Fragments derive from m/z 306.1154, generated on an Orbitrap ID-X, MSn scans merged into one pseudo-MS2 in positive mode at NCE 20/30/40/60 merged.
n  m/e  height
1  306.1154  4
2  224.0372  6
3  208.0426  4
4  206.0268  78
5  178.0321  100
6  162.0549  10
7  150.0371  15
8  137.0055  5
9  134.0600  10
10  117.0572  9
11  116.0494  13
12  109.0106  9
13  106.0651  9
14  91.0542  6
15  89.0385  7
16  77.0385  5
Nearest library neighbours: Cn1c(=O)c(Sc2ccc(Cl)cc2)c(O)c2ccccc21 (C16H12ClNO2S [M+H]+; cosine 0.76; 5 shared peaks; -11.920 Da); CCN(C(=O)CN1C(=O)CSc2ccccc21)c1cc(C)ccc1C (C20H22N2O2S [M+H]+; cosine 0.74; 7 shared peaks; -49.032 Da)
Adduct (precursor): [M+H]+
MolecularFormula: C16H19NO3S
Assign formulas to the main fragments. 206.0268 C10H8NO2S+; 178.0321 C9H8NOS+; 116.0494 C8H6N+
Telltale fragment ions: 77.0385 = phenyl
Substructures: benzene ring; pyridine
Write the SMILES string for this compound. Cn1c(=O)c([S+]([O-])C2CCCCC2)c(O)c2ccccc21
